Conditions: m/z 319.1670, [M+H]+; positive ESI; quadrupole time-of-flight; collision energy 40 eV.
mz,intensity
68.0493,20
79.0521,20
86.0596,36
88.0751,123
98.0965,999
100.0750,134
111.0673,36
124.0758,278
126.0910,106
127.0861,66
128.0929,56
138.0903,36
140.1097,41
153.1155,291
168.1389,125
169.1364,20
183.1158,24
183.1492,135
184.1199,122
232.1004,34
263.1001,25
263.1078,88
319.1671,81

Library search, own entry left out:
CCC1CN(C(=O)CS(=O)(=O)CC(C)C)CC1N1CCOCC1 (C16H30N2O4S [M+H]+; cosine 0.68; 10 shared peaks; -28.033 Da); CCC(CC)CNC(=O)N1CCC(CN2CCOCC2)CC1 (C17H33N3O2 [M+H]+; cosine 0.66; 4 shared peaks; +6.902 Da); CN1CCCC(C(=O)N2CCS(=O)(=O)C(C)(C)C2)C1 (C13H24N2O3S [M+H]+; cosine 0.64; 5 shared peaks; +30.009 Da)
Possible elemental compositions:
C15H27FN2S2 (-0.8 ppm), C14H26N2O4S (-5.0 ppm), C17H22N2O4 (+5.6 ppm), C11H23N6O3P (+8.8 ppm), C12H22F4N2O3 (+9.6 ppm); 33 CHNOPSFCl formulas within 10 ppm
Formula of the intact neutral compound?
C14H26N2O4S
Annotate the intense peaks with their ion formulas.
184.1199 C9H16N2O2+; 183.1492 C10H19N2O+; 168.1389 C10H18NO+; 153.1155 C9H15NO+; 124.0758 C7H10NO+; 100.0750 C5H10NO+; 98.0965 C6H12N+; 88.0751 C4H10NO+
Product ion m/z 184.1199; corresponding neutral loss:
C5H11O2S
Anything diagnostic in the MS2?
100.0750 = methylene-morpholinium
Groups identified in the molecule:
amide, sulfone, tertiary amine, morpholine, pyrrolidine
Proposed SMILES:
CCC1CN(C(=O)C(C)S(C)(=O)=O)CC1N1CCOCC1
Name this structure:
1-[3-ethyl-4-(morpholin-4-yl)pyrrolidin-1-yl]-2-methanesulfonylpropan-1-one
